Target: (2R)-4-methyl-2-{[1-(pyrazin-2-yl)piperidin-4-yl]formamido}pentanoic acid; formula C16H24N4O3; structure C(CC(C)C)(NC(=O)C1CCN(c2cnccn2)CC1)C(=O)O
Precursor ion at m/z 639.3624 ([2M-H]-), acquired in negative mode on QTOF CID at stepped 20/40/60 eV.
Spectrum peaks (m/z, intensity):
m/z=94.0420, I=5 / m/z=130.0878, I=13 / m/z=162.1032, I=4 / m/z=275.1883, I=2 / m/z=319.1780, I=100
